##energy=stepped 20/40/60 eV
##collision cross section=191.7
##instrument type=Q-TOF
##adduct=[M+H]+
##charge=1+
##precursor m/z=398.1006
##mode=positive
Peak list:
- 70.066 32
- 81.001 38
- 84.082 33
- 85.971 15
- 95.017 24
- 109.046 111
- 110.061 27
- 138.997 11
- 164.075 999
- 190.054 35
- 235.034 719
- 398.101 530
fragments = 235.034 C11H8FN2OS+, 164.075 C6H14NO2S+, 109.046 C7H6F+
diagnostic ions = 109.046 = fluorobenzyl, 70.066 = pyrrolinium (proline/pyrrolidine immonium)
formula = C17H20FN3O3S2
smiles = CS(=O)(=O)CC1CCCN1C(=O)Nc1ncc(Cc2ccc(F)cc2)s1
